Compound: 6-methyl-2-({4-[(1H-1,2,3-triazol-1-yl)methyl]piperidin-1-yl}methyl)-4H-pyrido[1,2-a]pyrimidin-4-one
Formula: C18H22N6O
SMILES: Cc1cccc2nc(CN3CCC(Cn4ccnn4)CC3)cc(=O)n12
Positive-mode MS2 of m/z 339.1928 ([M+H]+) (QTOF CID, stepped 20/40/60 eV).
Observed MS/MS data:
173.072 100
145.077 40
339.193 31
270.161 19
92.050 8
119.062 6
147.091 4
98.097 4
117.047 3
